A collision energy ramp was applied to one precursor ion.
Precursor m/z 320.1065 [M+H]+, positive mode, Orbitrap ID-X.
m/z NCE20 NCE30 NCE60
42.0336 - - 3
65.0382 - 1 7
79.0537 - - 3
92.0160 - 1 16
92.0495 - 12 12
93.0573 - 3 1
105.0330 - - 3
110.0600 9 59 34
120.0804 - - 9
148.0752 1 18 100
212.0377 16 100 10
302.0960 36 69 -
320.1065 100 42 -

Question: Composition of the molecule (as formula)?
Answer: C15H17N3O3S
Question: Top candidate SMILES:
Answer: c1ccc(CNC(=O)c2ccc(S(=O)(=O)N(C)C)cc2)nc1
